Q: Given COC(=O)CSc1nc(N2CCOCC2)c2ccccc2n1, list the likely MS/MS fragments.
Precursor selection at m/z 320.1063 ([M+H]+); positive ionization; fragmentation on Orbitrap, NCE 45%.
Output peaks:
[
260.085 / 100%
288.080 / 34%
175.032 / 31%
232.108 / 23%
320.106 / 10%
214.097 / 4%
170.071 / 3%
117.057 / 3%
]
